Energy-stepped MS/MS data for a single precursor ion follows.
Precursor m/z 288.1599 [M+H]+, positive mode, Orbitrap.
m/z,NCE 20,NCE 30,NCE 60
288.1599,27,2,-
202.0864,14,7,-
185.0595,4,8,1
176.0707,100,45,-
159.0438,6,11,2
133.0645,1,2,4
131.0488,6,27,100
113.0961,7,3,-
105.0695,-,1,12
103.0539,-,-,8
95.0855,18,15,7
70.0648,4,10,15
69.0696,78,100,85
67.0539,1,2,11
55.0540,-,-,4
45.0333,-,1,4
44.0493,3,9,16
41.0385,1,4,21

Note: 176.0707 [C10H10NO2+] is the top peak at low CE, replaced by 131.0488 [C9H7O+] once the energy is high.
1. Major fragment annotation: 202.0864 C12H12NO2+, 176.0707 C10H10NO2+, 159.0438 C10H7O2+, 131.0488 C9H7O+, 105.0695 C8H9+, 95.0855 C7H11+, 70.0648 C4H8N+, 69.0696 C5H9+
2. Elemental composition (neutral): C17H21NO3
3. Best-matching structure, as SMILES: CC1CC(NC(=O)Cc2coc3ccccc23)CC(C)O1
